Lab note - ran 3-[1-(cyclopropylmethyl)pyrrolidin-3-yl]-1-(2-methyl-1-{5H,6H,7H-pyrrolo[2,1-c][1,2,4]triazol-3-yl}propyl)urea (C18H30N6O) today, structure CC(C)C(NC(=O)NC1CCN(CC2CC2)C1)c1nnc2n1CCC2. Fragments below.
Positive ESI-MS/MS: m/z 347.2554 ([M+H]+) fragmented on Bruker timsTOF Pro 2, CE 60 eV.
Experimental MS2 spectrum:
dominant, 30-100%: 110.071; 164.119. intermediate, 5-30%: 68.050; 82.040; 109.063; 122.071; 123.079; 125.072; 136.075; 136.087; 149.095; 207.124. minor, 0-5%: 82.066; 113.071; 124.087; 124.112; 148.087; 167.118.
CCS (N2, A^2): 187.6
